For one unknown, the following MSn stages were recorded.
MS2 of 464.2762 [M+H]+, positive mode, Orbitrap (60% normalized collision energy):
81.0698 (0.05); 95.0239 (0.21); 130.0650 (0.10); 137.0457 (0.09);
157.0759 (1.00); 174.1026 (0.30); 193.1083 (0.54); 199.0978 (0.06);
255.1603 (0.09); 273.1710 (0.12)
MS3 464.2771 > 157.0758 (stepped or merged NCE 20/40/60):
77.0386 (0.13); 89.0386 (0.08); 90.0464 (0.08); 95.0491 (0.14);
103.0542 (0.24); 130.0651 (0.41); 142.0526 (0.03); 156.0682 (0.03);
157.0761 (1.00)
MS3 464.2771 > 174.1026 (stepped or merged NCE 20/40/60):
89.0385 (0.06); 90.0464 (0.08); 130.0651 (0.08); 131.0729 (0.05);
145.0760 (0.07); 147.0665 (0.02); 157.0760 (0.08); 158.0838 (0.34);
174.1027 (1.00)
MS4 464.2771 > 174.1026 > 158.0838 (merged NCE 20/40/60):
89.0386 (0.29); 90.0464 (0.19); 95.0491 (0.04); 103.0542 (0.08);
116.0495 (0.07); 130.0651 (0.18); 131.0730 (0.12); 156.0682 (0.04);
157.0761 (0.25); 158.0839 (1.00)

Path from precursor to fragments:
C25H34N7O2+ -(C15H25N5O2)-> C10H9N2+
C25H34N7O2+ -(C15H22N4O2)-> C10H12N3+ -(H2N)-> C10H10N2+
Neutral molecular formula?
C25H33N7O2
Structure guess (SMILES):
CCCCNc1ncc(C(=O)NCc2ccc(-n3ccnc3)cc2)c(NC2CCC(O)CC2)n1
